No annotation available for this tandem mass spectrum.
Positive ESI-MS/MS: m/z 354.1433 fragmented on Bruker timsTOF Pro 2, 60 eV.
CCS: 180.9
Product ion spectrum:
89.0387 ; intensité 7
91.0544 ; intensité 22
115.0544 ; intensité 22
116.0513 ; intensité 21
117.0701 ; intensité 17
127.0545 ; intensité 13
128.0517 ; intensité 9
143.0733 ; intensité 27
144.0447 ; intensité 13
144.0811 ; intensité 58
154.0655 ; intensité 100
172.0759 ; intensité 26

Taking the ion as [M+H]+, the neutral mass is 354.1433 - 1.0073 = 353.1360 Da.
Taking C17H18F3N3O2 from the 66 candidates at 10 ppm (+2.6 ppm error, RDBE 9).
Reading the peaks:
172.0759 C11H10NO+, loss of C6H9F3N2O
154.0655 C11H8N+, loss of C6H11F3N2O2
144.0811 C10H10N+, loss of C7H9F3N2O2
144.0447 C9H6NO+, loss of C8H13F3N2O
143.0733 C10H9N+, loss of C7H10F3N2O2
127.0545 C10H7+, loss of C7H12F3N3O2
116.0513 C5H7FNO+, loss of C12H12F2N2O
115.0544 C9H7+, loss of C8H12F3N3O2
Annotation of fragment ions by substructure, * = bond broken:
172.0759 *C(=O)c1cc2ccccc2n1CC
144.0811 *c1cc2ccccc2n1CC
144.0447 *C(=O)c1cc2ccccc2n1*
143.0733 *c1cc2ccccc2n1CC
The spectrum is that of 1-ethyl-N-[2-oxo-1-(2,2,2-trifluoroethyl)pyrrolidin-3-yl]-1H-indole-2-carboxamide, C17H18F3N3O2, SMILES CCn1c(C(=O)NC2CCN(CC(F)(F)F)C2=O)cc2ccccc21.
